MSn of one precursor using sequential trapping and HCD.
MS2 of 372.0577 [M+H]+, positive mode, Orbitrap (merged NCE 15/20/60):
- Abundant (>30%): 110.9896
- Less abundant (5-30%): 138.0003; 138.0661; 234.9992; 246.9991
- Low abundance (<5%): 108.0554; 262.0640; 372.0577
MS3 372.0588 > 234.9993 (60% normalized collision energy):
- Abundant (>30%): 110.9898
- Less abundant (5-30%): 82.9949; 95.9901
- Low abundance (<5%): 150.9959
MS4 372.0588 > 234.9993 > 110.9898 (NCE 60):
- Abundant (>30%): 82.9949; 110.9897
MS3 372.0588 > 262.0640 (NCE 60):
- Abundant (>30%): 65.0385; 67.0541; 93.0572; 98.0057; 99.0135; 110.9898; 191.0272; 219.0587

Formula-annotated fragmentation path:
C16H14N5O2S2+ -(C6H7N3O)-> C10H7N2OS2+
Chemical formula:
C16H13N5O2S2
Candidate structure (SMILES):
Cn1nccc1C(=O)NCc1ccc(-c2nc(-c3cccs3)no2)s1
Which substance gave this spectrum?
1-METHYL-N-({5-[3-(THIOPHEN-2-YL)-1,2,4-OXADIAZOL-5-YL]THIOPHEN-2-YL}METHYL)-1H-PYRAZOLE-5-CARBOXAMIDE
